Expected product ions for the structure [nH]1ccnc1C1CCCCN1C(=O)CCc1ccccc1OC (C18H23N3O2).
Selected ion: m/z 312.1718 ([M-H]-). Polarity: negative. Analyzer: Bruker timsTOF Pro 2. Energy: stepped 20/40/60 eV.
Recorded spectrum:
s (>30%): 150.1041 [C8H12N3-] 312.1723 [C18H22N3O2-] | m (5-30%): 117.0460 [C7H5N2-] 133.0778 [C8H9N2-] 144.0459 [C9H6NO-] 146.0613 [C9H8NO-] 147.0455 [C9H7O2-] | w (<5%): 119.0501 [C8H7O-]
Ion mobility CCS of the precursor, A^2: 176.3
